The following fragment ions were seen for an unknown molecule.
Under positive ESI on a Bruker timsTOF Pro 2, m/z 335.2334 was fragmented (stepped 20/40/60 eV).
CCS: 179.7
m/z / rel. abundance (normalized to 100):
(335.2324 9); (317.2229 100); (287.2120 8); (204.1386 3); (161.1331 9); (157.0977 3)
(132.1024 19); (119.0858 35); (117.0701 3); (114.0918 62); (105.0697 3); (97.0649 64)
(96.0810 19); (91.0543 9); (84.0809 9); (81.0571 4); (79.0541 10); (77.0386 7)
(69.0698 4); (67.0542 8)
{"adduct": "[M+H]+", "neutral_losses": "H2O (water) to 317.2229", "formula": "C19H30N2O3", "smiles": "CCc1ccc(C(C)(C)CNC(=O)NCC2(O)CCOCC2)cc1"}
